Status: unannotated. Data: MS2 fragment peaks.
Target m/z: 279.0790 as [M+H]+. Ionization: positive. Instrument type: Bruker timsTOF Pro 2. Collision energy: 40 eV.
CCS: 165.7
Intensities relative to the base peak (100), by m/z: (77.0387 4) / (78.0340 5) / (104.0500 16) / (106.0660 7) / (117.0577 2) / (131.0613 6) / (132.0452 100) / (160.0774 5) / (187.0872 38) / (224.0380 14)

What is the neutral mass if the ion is [M+H]+? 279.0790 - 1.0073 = 278.0717 Da.
Formula: C13H14N2O3S, -2.8 ppm, RDBE 8 (one of 43 candidates at 10 ppm).
Reading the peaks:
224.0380 C10H10NO3S+, loss of C3H5N
187.0872 C11H11N2O+, loss of C2H4O2S
132.0452 C8H6NO+, loss of C5H9NO2S
131.0613 C8H7N2+, loss of C5H8O3S
106.0660 C7H8N+, loss of C6H7NO3S
104.0500 C7H6N+, loss of C6H9NO3S
77.0387 C6H5+, loss of C7H10N2O3S; phenyl
Fragment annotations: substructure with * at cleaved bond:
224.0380 *C(=O)c1ccc(N2CCCS2(=O)=O)cc1
187.0872 *CN(*)c1ccc(C(=O)NCC#C)cc1
132.0452 *CNC(=O)c1ccc(*)cc1
77.0387 *c1ccc(*)cc1
Thus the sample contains 4-(1,1-dioxo-1lambda6,2-thiazolidin-2-yl)-N-(prop-2-yn-1-yl)benzamide (C13H14N2O3S), drawn as C1CCS(=O)(=O)N1c1ccc(C(=O)NCC#C)cc1.
